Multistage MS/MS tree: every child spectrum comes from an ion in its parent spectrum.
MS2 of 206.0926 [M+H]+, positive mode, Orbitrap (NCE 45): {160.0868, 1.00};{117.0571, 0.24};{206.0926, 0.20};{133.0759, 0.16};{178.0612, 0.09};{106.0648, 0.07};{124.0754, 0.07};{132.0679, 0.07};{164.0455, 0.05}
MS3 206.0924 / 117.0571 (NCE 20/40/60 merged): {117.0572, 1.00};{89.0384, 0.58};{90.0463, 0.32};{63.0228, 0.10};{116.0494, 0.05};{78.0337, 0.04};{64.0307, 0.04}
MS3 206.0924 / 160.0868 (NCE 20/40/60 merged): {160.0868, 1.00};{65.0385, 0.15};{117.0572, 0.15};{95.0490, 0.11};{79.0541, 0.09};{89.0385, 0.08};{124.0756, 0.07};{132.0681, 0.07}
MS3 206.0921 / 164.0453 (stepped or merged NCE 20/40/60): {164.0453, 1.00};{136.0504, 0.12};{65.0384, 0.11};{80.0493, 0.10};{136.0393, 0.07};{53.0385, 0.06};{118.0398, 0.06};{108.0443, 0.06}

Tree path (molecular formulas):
C10H12N3O2+, minus CH2O2 gives C9H10N3+
C10H12N3O2+, minus C3H6 gives C7H6N3O2+
Q: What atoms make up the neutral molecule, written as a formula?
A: C10H11N3O2
Q: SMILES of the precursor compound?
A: Cc1cnc2c(c1)c(C)nn2CC(=O)O
